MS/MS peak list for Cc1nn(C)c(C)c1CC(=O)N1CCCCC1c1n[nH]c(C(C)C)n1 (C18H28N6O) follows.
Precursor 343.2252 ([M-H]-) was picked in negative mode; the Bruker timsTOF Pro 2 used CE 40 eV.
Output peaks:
73.030   6
155.061   30
169.078   85
170.082   65
193.145   100
211.104   5
252.149   10
253.154   8
279.133   6
296.141   5
297.145   16
